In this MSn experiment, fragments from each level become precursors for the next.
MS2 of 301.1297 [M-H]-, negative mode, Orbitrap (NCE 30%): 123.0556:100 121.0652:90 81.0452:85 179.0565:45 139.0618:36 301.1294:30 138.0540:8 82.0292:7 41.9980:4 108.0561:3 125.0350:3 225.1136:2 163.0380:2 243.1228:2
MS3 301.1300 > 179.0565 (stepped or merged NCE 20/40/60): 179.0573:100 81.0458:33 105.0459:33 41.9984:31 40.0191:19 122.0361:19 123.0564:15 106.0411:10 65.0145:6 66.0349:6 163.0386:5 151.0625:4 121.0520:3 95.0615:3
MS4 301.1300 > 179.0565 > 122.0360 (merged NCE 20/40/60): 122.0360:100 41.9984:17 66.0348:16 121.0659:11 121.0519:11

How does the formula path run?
C15H17N4O3- -(C8H10O)-> C7H7N4O2- -(C2H3NO)-> C5H4N3O-
{"formula": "C15H18N4O3", "smiles": "CCc1ccc(OCC(=O)NNC(=O)c2cc(C)[nH]n2)cc1"}
